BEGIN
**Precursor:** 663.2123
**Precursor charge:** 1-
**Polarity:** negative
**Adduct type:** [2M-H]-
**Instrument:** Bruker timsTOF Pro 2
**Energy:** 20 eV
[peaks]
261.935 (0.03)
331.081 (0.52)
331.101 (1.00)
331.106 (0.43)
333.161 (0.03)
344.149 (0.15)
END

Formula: C13H15F3N4O3
Precursor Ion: C26H29F6N8O6-
Rdbe: 7
